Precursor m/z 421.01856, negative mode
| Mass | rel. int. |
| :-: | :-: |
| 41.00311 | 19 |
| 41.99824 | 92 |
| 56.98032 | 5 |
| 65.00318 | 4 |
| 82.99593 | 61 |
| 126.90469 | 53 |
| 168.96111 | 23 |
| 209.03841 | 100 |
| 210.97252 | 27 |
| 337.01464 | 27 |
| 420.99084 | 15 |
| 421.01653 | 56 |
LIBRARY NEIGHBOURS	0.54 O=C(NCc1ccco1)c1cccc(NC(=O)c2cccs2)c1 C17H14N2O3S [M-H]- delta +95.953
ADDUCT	[M-H]-
NEUTRAL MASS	422.0259
FORMULA	C19H16Cl2N2O3S
FRAGMENTS	209.03841 C9H9N2O2S-; 82.99593 C4H3S-; 41.99824 CNO-
RDBE	12
GROUPS	amide; benzene ring; furan; thiophene; aryl chloride
SMILES	s1cccc1C(=O)NCCCNC(=O)c1ccc(-c2ccc(Cl)c(Cl)c2)o1
INSTRUMENT	Orbitrap ID-X, MSn scans merged into one pseudo-MS2
COLLISION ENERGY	stepped or merged NCE 20/30/40/60
